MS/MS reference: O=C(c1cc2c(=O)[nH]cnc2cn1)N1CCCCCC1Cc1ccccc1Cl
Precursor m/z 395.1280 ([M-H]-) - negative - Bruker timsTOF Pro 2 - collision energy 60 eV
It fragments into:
{269.1046, 68} C14H13N4O2-; {215.0577, 14} C10H7N4O2-; {199.0628, 9} C10H7N4O-; {185.0468, 13} C9H5N4O-; {172.0515, 63}; {171.0315, 9} C8H3N4O-; {159.0437, 40}; {145.0281, 100}
Ion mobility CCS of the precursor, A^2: 188.0
